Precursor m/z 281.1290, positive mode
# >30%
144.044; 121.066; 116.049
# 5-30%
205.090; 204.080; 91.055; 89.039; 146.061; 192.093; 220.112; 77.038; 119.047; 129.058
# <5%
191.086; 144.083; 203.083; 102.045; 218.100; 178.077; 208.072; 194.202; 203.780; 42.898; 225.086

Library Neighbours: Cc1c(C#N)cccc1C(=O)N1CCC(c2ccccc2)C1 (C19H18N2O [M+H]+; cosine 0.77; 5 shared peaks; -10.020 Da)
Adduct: [M+H]+
Formula: C17H16N2O2
Precursor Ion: C17H17N2O2+
Diagnostic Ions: 91.055 = benzyl/tropylium, 77.038 = phenyl
Smiles: O=C(NCc1cccc(CO)c1)c1ccc2cc[nH]c2c1
Instrument: Bruker timsTOF Pro 2
Collision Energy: 40 eV
Ccs: 231.6
